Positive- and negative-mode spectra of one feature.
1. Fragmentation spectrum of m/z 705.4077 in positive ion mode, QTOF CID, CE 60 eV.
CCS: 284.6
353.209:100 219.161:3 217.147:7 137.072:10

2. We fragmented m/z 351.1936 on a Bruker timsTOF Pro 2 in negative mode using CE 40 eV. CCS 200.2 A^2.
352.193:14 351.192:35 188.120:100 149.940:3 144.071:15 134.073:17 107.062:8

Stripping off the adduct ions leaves 352.2002 from 705.4077 as [2M+H]+, 352.2009 from 351.1936 as [M-H]-.
formula: C19H24N6O
fragments: from the [2M+H]+ precursor, 353.209 C19H25N6O+; 137.072 C7H9N2O+
smiles: Cc1cc(C(=O)N2CC(c3nc(C4CC4)n[nH]3)C(C3CC3)C2)c(C)nn1
